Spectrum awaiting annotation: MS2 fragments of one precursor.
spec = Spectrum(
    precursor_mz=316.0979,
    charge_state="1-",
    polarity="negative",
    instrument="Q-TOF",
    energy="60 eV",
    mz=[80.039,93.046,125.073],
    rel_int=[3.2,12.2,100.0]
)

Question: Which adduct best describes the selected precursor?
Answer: [M-H]-
Question: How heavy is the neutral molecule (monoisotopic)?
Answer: 317.1045
Question: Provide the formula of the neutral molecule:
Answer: C12H19N3O5S
Question: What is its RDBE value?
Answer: 5
Question: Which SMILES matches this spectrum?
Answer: COCCn1cc(S(=O)(=O)N2CCCCC2C(=O)O)cn1
